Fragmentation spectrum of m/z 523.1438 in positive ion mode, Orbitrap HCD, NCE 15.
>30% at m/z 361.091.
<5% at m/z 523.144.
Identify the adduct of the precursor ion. [M+H]+. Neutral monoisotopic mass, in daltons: 522.1373. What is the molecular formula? C24H26O13. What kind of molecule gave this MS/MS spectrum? Phenylpropanoids and polyketides > Isoflavonoids. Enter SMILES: COc1cc(-c2coc3cc(OC4OC(CO)C(O)C(O)C4O)c(OC)c(O)c3c2=O)cc(O)c1OC. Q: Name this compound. Iridin.
